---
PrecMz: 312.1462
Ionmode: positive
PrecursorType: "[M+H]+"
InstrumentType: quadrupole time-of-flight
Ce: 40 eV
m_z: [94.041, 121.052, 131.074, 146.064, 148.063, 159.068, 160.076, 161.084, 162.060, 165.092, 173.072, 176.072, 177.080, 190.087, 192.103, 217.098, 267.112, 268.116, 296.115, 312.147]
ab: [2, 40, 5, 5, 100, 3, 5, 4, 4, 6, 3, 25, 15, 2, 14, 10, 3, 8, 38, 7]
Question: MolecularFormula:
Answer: C16H17N5O2
Question: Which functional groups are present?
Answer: methoxy; aniline nitrogen; benzene ring
Question: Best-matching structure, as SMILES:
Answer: COc1cc2c(cc1OC)CN(c1ccc3nncn3n1)CC2
